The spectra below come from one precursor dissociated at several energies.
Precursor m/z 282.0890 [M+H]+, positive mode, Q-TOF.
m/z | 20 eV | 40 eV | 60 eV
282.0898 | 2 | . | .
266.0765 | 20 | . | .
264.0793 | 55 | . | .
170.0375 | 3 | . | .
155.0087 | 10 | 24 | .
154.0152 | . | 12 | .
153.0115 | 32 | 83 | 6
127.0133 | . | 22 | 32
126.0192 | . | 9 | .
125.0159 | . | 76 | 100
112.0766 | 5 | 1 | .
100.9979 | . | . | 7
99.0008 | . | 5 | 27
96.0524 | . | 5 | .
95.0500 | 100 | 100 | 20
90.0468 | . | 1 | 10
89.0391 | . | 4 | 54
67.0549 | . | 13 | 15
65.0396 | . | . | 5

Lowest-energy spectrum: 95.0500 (C6H7O+) on top. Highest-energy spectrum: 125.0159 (C7H6Cl+) on top.
formula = C14H16ClNO3
smiles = Cc1cc(Cl)cc(C(=O)NC2CCCC2C(=O)O)c1
